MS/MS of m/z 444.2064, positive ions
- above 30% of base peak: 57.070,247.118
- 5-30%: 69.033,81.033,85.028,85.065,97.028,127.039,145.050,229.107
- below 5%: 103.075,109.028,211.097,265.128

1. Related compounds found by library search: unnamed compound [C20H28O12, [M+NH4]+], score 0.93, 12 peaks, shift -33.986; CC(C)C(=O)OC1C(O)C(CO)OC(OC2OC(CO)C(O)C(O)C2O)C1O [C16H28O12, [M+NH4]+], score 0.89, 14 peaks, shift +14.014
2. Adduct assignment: [M+NH4]+
3. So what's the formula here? C17H30O12
4. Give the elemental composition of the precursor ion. C17H34NO12+
5. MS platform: Orbitrap ID-X
6. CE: NCE 15/20/60 merged
